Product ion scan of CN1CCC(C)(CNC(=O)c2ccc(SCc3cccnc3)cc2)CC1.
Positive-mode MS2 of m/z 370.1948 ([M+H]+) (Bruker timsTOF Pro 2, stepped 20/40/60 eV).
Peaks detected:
(92.049,29)
(110.097,2)
(124.112,4)
(126.127,20)
(135.998,24)
(228.048,80)
(230.044,6)
(247.099,3)
(278.145,22)
(370.195,100)
